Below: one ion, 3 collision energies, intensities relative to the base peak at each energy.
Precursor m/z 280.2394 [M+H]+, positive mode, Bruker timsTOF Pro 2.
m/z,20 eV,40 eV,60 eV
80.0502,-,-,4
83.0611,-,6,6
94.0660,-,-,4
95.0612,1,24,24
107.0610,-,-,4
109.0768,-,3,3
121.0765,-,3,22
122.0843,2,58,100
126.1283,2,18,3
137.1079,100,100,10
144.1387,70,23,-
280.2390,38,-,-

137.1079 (C8H13N2+) is most intense at low collision energy but is overtaken by 122.0843 (C7H10N2+) at high collision energy.
formula	C16H29N3O
smiles	c1[nH]nc(C(C)(C)C)c1CN1CCC(O)CC(C)(C)C1
